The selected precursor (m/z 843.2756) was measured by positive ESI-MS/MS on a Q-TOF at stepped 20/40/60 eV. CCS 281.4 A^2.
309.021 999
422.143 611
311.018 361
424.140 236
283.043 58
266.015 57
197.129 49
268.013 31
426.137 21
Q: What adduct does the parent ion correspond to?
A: [2M+H]+
Q: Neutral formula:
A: C19H24ClN5O2S
Q: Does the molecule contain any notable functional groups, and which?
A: amide; imide; urea; thioether; benzene ring; aryl chloride
Q: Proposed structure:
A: CC1CCCCC1NC(=O)NC(=O)CSc1nnc(-c2ccccc2Cl)n1C
